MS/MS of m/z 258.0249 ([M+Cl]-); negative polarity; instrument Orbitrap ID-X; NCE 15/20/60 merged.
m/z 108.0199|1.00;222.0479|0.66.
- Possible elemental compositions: C10H7F2N3O (-1.0 ppm), C5H13N5OS2 (-2.9 ppm), C6H14N3O2PS (+4.8 ppm); 6 CHNOPSFCl formulas within 5 ppm
- Deduce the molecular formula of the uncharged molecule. C10H7F2N3O
- What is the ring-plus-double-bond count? 8
- In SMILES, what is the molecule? O=C(Nc1ccn[nH]1)c1c(F)cccc1F
- What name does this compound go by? CRAC intermediate 1
